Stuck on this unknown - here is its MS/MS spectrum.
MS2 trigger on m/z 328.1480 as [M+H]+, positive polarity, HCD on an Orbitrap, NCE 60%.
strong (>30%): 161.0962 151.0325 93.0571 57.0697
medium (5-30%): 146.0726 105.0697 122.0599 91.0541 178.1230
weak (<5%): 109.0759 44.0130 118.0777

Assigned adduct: [M+H]+. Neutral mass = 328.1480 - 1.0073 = 327.1407 Da.
19 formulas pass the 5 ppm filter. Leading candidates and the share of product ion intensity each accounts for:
C18H21N3OS +0.6 ppm, 100%
C17H23ClFNO2 +1.8 ppm, 98%
C15H22FN3O2S -2.9 ppm, 100%
Candidate C18H21N3OS preferred (+0.6 ppm, RDBE 10); candidates such as C15H22FN3O2S achieve the same coverage only with more heteroatom kinds.
Proposed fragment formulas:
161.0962 C11H13O+, loss of C7H9N3S
151.0325 C7H7N2S+, loss of C11H15NO
146.0726 C10H10O+, loss of C8H12N3S
93.0571 C6H7N+, loss of C12H15N2OS
57.0697 C4H9+, loss of C14H13N3OS; butyl cation
Fragment-to-structure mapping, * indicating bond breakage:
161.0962 *C(=O)c1ccc(C(C)(C)C)cc1
151.0325 *C(=S)Nc1ccc(N)cc1
93.0571 *c1ccc(N)cc1
57.0697 *C(C)(C)C
The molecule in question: Tenovin-3 (C18H21N3OS), SMILES CC(C)(C)c1ccc(C(=O)NC(=S)Nc2ccc(N)cc2)cc1.
